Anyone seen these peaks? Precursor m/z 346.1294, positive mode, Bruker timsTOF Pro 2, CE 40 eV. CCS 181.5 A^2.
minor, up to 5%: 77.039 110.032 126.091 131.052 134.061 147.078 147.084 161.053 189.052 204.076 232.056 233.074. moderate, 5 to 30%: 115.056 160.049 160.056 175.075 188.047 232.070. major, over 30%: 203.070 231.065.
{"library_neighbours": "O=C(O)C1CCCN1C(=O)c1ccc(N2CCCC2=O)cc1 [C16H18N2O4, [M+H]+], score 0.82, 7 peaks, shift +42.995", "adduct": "[M+H]+", "candidate_formulas": "C14H15F4N5O (+2.5 ppm), C18H19NO6 (+2.6 ppm), C10H23N3O8S (+4.5 ppm), C17H14F3N5 (+5.8 ppm), C11H24FN3O4S2 (+8.4 ppm); 64 CHNOPSFCl formulas within 10 ppm", "formula": "C18H19NO6", "smiles": "C(Oc1ccccc1OC)c1ccc(C(=O)N2CCCC2C(=O)O)o1"}
